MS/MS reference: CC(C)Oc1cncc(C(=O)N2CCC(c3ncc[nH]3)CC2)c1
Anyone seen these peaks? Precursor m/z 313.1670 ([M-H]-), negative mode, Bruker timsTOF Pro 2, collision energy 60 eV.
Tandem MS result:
93.022 24
93.046 19 C5H5N2-
94.031 9 C5H4NO-
106.054 72 C6H6N2-
119.062 14 C7H7N2-
120.044 6 C7H6NO-
120.057 3 C6H6N3-
121.078 100 C7H9N2-
122.025 8 C6H4NO2-
148.090 5 C8H10N3-
149.036 7 C7H5N2O2-
161.036 42 C8H5N2O2-
163.055 4
175.052 19 C9H7N2O2-
185.034 4
269.105 10 C14H13N4O2-
CCS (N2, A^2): 184.1
